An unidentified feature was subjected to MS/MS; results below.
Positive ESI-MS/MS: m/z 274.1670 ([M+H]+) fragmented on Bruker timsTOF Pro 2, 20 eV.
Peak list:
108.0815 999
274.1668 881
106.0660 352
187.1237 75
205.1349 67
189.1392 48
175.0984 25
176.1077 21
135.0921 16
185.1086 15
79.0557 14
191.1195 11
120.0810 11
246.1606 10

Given [M+H]+, one obtains M = 274.1670 - 1.0073 = 273.1597 Da.
We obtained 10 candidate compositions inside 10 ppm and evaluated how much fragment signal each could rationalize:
C11H20FN5O2 -1.4 ppm, 97%
C14H19N5O +2.8 ppm, 99%
C11H23N5OS -9.5 ppm, 87%
Most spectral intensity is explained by C14H19N5O; it sits at +2.8 ppm with RDBE 8.
Fragments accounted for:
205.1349 C12H17N2O+, loss of C2H3N3
189.1392 C12H17N2+, loss of C2H3N3O
187.1237 C12H15N2+, loss of C2H5N3O
108.0815 C7H10N+, loss of C7H10N4O
106.0660 C7H8N+, loss of C7H12N4O
Substructure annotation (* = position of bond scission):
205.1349 *CC1(O)CCN(Cc2cncc(C)c2)C1
189.1392 *CC1(*)CCN(Cc2cncc(C)c2)C1
187.1237 *CC1(*)CCN(Cc2cncc(C)c2)C1
108.0815 *Cc1cncc(C)c1
The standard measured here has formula C14H19N5O and structure C1CC(O)(Cn2ccnn2)CN1Cc1cncc(C)c1.
